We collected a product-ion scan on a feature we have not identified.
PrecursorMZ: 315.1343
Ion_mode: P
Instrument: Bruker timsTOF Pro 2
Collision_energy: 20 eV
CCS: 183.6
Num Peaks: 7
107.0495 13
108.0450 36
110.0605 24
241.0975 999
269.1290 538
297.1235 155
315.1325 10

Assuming [M+H]+, what neutral mass results? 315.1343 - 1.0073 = 314.1270 Da.
10 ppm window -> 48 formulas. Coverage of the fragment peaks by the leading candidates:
C10H18N8O2S -1.0 ppm, 100%
C17H18N2O4 +1.2 ppm, 100%
C12H19ClN6O2 +3.9 ppm, 100%
C11H19N6O3P +4.5 ppm, 100%
C10H15FN8O3 +6.1 ppm, 100%
Parsimony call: C17H18N2O4 (+1.2 ppm, RDBE 10) beats C10H18N8O2S, which covers the fragments equally but needs more heteroatom kinds.
MS2 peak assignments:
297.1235 C17H17N2O3+, loss of water (H2O)
269.1290 C16H17N2O2+, loss of formic acid (or H2O + CO) (CH2O2)
241.0975 C14H13N2O2+, loss of C3H6O2
108.0450 C6H6NO+, loss of C11H13NO3
Bond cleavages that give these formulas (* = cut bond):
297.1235 *C(=O)C(C)Cc1ccc(NC(=O)c2cc(C3CC3)no2)cc1
269.1290 *C(C)Cc1ccc(NC(=O)c2cc(C3CC3)no2)cc1
241.0975 *Cc1ccc(NC(=O)c2cc(C3CC3)no2)cc1
108.0450 *c1cc(C2CC2)no1
In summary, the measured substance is CC(Cc1ccc(NC(=O)c2cc(C3CC3)no2)cc1)C(=O)O, of composition C17H18N2O4.
